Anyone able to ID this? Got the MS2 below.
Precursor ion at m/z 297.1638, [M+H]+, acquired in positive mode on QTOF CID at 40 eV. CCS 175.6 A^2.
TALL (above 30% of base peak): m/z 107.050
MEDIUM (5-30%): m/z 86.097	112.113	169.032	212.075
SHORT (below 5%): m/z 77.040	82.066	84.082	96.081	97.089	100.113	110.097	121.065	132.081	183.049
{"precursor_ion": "C15H25N2O2S+", "diagnostic_ions": "77.040 = phenyl", "formula": "C15H24N2O2S", "rdbe": "5", "smiles": "CN1CCN(Cc2ccc(S(C)(=O)=O)cc2)C(C)(C)C1", "name": "1-[(4-methanesulfonylphenyl)methyl]-2,2,4-trimethylpiperazine"}
